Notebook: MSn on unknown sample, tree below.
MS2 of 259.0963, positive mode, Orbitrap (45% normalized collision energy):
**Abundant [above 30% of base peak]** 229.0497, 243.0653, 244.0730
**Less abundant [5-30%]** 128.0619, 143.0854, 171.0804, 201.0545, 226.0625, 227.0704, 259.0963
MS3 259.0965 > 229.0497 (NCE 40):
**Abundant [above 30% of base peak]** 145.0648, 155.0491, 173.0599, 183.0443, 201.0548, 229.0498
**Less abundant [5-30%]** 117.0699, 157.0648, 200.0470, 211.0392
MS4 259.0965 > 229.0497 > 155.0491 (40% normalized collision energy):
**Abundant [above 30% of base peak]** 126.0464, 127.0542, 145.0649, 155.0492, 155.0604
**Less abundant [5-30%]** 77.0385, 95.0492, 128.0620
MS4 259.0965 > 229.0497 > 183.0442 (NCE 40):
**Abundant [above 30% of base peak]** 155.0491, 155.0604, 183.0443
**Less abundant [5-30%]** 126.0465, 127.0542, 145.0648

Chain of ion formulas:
C15H15O4+ -(C2H6)-> C13H9O4+ -(C2H2O3)-> C11H7O+
C15H15O4+ -(C2H6)-> C13H9O4+ -(CH2O2)-> C12H7O2+
Q: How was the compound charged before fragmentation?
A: [M+H]+
Q: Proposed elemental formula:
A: C15H14O4
Q: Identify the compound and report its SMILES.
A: COc1c2c(cc3ccc(=O)oc13)C=CC(C)(C)O2
Q: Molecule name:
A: Luvangetin
Q: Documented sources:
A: Zanthoxylum avicennae, Zanthoxylum ailanthoides and others
